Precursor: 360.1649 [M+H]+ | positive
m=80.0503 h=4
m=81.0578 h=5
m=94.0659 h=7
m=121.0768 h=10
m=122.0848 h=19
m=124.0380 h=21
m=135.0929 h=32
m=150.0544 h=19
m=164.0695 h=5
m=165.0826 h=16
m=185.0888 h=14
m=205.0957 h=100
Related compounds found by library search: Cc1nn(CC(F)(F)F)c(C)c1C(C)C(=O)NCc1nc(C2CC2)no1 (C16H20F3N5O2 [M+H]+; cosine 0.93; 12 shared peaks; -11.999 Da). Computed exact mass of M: 359.1569. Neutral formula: C15H20F3N5O2. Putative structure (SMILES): Cc1noc(C(C)NC(=O)C(C)c2c(C)nn(CC(F)(F)F)c2C)n1. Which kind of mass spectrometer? Bruker timsTOF Pro 2. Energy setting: 60 eV. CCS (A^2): 180.3.
